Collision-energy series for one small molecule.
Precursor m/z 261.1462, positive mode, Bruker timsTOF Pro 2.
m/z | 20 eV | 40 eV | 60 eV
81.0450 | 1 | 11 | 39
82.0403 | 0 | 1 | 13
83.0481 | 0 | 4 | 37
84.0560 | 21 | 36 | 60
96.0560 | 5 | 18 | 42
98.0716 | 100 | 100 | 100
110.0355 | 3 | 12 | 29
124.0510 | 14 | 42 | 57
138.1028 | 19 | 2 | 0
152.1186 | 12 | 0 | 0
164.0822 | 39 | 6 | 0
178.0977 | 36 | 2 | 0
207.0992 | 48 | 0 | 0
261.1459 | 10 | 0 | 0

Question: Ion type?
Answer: [M+H]+
Question: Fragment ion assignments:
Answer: 207.0992 C8H11N6O+, 164.0822 C8H10N3O+, 138.1028 C7H12N3+, 124.0510 C5H6N3O+, 110.0355 C4H4N3O+, 98.0716 C4H8N3+, 96.0560 C4H6N3+, 84.0560 C3H6N3+
Question: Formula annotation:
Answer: C12H16N6O
Question: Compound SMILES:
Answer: Cn1ccc(NC(=O)Nc2ccnn2CC2CC2)n1
